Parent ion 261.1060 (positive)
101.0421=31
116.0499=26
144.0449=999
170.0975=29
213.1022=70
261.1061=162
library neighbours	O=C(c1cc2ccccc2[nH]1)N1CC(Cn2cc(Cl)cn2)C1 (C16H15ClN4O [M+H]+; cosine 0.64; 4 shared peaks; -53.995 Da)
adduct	[M+H-H2O]+
neutral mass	278.1089
formula	C14H18N2O2S
rdbe	7
smiles	CSC(CO)C(C)NC(=O)c1cccc2cc[nH]c12
name	N-[4-hydroxy-3-(methylsulfanyl)butan-2-yl]-1H-indole-7-carboxamide
instrument	Bruker timsTOF Pro 2
collision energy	20 eV
ccs	157.5
